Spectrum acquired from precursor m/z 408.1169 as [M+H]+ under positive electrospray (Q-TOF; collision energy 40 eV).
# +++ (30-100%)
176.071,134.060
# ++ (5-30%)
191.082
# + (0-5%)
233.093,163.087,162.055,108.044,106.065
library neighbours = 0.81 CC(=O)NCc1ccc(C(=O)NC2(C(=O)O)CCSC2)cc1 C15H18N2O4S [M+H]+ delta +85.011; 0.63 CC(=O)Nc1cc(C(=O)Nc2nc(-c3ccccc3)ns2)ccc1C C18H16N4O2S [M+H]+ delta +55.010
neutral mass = 407.1093
formula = C19H16F3N3O4
precursor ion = C19H17F3N3O4+
name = 2-[(4-acetyl-3,4-dihydro-2H-1,4-benzoxazin-2-yl)formamido]-N-(2,3,4-trifluorophenyl)acetamide
smiles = CC(=O)N1CC(C(=O)NCC(=O)Nc2ccc(F)c(F)c2F)Oc2ccccc21
